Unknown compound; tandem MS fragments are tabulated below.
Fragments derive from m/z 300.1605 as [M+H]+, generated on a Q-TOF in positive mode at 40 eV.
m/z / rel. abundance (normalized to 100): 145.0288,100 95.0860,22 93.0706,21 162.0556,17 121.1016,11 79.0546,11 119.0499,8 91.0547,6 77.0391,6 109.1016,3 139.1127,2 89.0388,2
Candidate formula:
C18H21NO3
Putative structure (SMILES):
N(C(=O)c1coc2ccccc12)C1CCOC2(CCCC2)C1
Compound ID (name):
N-{6-oxaspiro[4.5]decan-9-yl}-1-benzofuran-3-carboxamide
